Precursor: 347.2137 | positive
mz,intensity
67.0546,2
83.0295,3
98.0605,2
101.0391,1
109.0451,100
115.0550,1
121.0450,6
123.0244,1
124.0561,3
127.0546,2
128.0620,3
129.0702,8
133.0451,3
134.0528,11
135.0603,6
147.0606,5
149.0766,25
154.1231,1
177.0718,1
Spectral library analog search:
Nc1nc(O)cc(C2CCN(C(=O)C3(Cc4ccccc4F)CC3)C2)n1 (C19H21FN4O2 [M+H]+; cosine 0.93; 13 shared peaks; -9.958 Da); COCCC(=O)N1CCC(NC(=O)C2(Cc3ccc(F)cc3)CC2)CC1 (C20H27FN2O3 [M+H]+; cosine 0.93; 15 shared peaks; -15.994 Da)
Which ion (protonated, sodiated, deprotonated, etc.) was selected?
[M+H]+
Formula:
C20H27FN2O2
Elemental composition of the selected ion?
C20H28FN2O2+
Major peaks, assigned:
149.0766 C10H10F+, 147.0606 C10H8F+, 135.0603 C9H8F+, 134.0528 C9H7F+, 129.0702 C10H9+, 121.0450 C8H6F+, 109.0451 C7H6F+
Substructure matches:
amide; alcohol; tertiary amine; benzene ring; pyrrolidine; aryl fluoride
Canonical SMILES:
O=C(NC1CCCC1N1CCC(O)C1)C1(Cc2ccc(F)cc2)CC1
MS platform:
Bruker timsTOF Pro 2
Collision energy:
60 eV
Collision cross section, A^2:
183.9
